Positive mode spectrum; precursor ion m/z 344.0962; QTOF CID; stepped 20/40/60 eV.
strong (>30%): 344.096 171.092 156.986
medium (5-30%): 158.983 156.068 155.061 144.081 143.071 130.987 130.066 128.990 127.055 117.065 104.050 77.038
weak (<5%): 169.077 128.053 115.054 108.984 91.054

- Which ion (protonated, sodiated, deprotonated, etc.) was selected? [M+H]+
- Formulas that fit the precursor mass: C18H15ClFN3O (+0.5 ppm), C10H18F5NO4S (+3.7 ppm), C10H16ClF2N5O4 (+8.8 ppm), C18H14FNO5 (+9.7 ppm); 84 CHNOPSFCl formulas within 10 ppm
- Which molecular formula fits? C18H15ClFN3O
- Give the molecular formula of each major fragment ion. 156.986 C7H3ClFO+; 128.990 C6H3ClF+; 77.038 C6H5+
- Which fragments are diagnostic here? 77.038 = phenyl
- Identify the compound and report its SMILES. O=C(NCCc1cnn(-c2ccccc2)c1)c1cc(Cl)ccc1F
